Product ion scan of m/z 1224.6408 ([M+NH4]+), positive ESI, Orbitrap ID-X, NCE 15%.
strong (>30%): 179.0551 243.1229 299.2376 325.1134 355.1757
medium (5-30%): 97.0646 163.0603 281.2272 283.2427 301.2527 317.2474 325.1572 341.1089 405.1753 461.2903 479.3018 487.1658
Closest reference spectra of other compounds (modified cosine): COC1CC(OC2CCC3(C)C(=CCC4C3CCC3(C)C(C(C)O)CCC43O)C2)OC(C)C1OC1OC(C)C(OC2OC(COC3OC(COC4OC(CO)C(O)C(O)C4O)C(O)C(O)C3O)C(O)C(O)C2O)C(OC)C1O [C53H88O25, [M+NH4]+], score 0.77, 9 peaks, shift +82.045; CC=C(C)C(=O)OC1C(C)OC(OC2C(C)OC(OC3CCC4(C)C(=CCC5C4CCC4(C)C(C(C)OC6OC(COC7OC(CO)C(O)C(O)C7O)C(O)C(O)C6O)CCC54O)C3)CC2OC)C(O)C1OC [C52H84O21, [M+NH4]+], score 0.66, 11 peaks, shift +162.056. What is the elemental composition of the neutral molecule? C58H94O26. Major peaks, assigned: 355.1757 C18H27O7+, 325.1134 C12H21O10+, 243.1229 C12H19O5+. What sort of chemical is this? Lipids and lipid-like molecules > Steroids and steroid derivatives > Steroidal glycosides. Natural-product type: Terpenoids; Steroids; Pregnane steroids. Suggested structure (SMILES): COC1C(O)C(OC2C(C)OC(OC3CCC4(C)C(=CCC5C4CCC4(C)C(C(C)OC6OC(COC7OC(COC8OC(CO)C(O)C(O)C8O)C(O)C(O)C7O)C(O)C(O)C6O)CCC54O)C3)CC2OC)OC(C)C1OC(=O)C(C)=CC. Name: Hoodigoside L. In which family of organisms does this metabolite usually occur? Apocynaceae.
